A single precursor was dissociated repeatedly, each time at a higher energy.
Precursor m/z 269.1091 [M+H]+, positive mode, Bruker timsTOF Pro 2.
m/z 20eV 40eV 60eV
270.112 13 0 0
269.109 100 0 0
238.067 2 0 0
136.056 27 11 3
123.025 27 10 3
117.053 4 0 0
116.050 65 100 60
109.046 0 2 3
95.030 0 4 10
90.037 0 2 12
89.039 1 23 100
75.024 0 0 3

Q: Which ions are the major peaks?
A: 136.056 C8H7FN+, 123.025 C7H4FO+, 95.030 C6H4F+
Q: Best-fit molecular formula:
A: C16H13FN2O
Q: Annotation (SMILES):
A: CN(Cc1cccc(C#N)c1)C(=O)c1ccccc1F
